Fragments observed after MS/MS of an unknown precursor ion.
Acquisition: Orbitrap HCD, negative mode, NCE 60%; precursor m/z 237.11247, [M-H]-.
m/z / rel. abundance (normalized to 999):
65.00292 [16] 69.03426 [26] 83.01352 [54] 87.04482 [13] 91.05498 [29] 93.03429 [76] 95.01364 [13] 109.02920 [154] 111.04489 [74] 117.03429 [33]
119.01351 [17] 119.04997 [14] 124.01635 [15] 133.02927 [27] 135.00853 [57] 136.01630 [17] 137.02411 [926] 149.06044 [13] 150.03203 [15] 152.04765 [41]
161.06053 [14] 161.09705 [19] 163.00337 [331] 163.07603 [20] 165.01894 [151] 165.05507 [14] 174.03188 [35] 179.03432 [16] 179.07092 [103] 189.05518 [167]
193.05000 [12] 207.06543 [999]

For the [M-H]- case the neutral comes to 237.11247 + 1.0073 = 238.1197 Da.
A 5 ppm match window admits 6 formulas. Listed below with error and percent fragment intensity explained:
C8H19ClN4O2 +0.4 ppm, 32%
C7H19N4O3P +1.1 ppm, 19%
C11H20F2OS -2.3 ppm, 83%
C13H18O4 -3.2 ppm, 85%
C6H15FN6O3 +3.3 ppm, 48%
Checked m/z 109.02920 again - fits C6H5O2- under C13H18O4, nothing fits under C11H20F2OS.
Fragment-based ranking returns C13H18O4; error = -3.2 ppm, RDBE = 5.
Subformula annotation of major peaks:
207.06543 C11H11O4-, loss of C2H6
189.05518 C11H9O3-, loss of C2H8O
165.01894 C8H5O4-, loss of C5H12
137.02411 C7H5O3-, loss of C6H12O
109.02920 C6H5O2-, loss of C7H12O2
Which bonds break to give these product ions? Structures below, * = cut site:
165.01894 *C(=O)c1c(OC)cc(O)c(*)c1O
137.02411 *c1c(O)cc(OC)c(*)c1O
Assigned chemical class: Organic oxygen compounds > Organooxygen compounds > Carbonyl compounds
Documented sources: Leptosphaeria etheridgei
Here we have Deoxyphomalone, C13H18O4, whose SMILES is CCCC(=O)c1c(OC)cc(O)c(CC)c1O.
